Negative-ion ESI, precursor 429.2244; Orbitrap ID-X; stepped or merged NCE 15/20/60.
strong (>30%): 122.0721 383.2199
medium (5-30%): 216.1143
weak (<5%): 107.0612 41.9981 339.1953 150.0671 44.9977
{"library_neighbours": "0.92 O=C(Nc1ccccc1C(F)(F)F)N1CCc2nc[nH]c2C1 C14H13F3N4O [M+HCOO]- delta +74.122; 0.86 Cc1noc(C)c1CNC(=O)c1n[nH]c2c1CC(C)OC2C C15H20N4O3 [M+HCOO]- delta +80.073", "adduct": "[M+HCOO]-", "candidate_formulas": "C14H33ClN6O4 (+2.6 ppm), C20H30F6 (+2.7 ppm), C20H28N6O2 (-3.1 ppm), C13H33N6O5P (+3.1 ppm), C22H31F3O2 (-3.7 ppm); 29 CHNOPSFCl formulas within 5 ppm", "formula": "C20H28N6O2", "precursor_ion": "C21H29N6O4-", "smiles": "CC1Cc2c(C(=O)N3CCC(n4nnc5c4CCCC5)CC3)n[nH]c2C(C)O1"}
